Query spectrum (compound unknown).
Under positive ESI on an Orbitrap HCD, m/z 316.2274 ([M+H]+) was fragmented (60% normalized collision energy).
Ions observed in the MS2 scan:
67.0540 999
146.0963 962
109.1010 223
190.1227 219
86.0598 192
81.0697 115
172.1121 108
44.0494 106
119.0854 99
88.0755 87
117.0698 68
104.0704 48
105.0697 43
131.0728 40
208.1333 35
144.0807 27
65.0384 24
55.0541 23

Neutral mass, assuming [M+H]+: 316.2274 - 1.0073 = 315.2201 Da.
At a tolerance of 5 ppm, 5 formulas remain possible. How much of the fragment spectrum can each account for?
C20H29NO2 +0.9 ppm, 100%
C13H29N7S -1.2 ppm, 49%
C17H30FNO3 -2.7 ppm, 53%
C15H30ClN5 +3.6 ppm, 50%
The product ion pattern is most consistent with C20H29NO2 (mass error +0.9 ppm, RDBE 7).
Fragment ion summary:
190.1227 C12H16NO+, loss of C8H14O
172.1121 C12H14N+, loss of C8H16O2
146.0963 C10H12N+, loss of C10H18O2
109.1010 C8H13+, loss of C12H17NO2
86.0598 C4H8NO+, loss of C16H22O
81.0697 C6H9+, loss of C14H21NO2
67.0540 C5H7+, loss of C15H23NO2
Match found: C20H29NO2 / OC(COCC1CC2CCC1C2)CN1CCc2ccccc2C1
